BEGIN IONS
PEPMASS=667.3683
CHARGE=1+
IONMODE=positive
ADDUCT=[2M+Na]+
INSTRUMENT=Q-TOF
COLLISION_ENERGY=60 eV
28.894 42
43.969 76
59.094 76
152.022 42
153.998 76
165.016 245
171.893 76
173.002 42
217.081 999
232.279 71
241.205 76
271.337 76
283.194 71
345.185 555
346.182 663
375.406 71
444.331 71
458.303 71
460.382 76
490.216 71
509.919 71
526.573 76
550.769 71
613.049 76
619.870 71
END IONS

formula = C17H26N2O4
rdbe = 6
smiles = C1N(C(=O)NCC(C)Oc2ccc(OC)cc2)CCCC1(C)O
name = 3-hydroxy-N-[2-(4-methoxyphenoxy)propyl]-3-methylpiperidine-1-carboxamide
